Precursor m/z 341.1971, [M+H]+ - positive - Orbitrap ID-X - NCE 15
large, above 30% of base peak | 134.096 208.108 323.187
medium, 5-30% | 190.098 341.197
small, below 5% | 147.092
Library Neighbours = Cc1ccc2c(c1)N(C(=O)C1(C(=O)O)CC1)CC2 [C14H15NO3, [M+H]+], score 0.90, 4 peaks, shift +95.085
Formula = C19H24N4O2
Smiles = O=C(NC1CC(Cn2cccn2)CC1O)N1CCCc2ccccc21
